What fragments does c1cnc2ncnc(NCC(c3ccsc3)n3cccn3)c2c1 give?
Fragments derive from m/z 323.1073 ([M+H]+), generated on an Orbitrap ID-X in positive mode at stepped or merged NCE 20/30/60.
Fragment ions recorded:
97.010, 6
109.010, 6
158.058, 4
186.037, 5
195.079, 3
211.033, 17
221.082, 5
226.043, 7
228.059, 30
238.043, 9
255.070, 100
323.107, 22
